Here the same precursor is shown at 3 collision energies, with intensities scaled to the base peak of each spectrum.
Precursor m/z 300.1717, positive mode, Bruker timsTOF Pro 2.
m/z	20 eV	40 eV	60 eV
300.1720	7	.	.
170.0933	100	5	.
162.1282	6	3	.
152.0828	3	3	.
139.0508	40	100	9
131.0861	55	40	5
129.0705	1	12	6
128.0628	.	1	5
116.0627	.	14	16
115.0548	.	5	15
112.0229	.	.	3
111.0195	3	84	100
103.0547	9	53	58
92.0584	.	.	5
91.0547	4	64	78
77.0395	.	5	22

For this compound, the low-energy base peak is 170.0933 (C7H12N3O2+) and the high-energy base peak is 111.0195 (C4H3N2O2+).
Question: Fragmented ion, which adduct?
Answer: [M+H]+
Question: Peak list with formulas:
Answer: 170.0933 C7H12N3O2+, 139.0508 C6H7N2O2+, 131.0861 C10H11+, 129.0705 C10H9+, 116.0627 C9H8+, 115.0548 C9H7+, 111.0195 C4H3N2O2+, 103.0547 C8H7+
Question: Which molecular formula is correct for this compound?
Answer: C17H21N3O2
Question: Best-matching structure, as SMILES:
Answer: CCOc1cc(C(=O)N(C)CC2(c3ccccc3)CC2)n[nH]1
Question: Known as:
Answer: 5-ethoxy-N-methyl-N-[(1-phenylcyclopropyl)methyl]-1H-pyrazole-3-carboxamide
